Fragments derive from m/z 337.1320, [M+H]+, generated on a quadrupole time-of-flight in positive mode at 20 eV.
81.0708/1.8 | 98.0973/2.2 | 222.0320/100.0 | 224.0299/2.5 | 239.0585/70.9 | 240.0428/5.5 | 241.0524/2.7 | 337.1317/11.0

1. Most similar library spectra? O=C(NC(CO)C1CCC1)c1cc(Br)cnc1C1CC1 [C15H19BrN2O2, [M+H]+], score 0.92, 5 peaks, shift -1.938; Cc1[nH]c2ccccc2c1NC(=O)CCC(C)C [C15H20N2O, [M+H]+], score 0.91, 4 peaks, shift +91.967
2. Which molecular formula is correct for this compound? C17H21ClN2O3
3. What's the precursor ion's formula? C17H22ClN2O3+
4. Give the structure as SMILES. O=C(NC1(CO)CCCC1)c1cc(N2CCCC2=O)ccc1Cl
5. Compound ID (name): 2-chloro-N-[1-(hydroxymethyl)cyclopentyl]-5-(2-oxopyrrolidin-1-yl)benzamide
